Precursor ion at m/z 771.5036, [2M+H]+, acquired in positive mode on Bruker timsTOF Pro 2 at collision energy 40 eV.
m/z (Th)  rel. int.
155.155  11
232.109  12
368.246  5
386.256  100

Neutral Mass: 385.2478
Formula: C21H31N5O2
Fragments: 386.256 C21H32N5O2+; 368.246 C21H30N5O+; 232.109 C12H14N3O2+; 155.155 C9H19N2+
Smiles: N1(CC2CCN(C(=O)CCc3c(C)c4c(C)nn(C)c4[nH]c3=O)C2)CCCC1
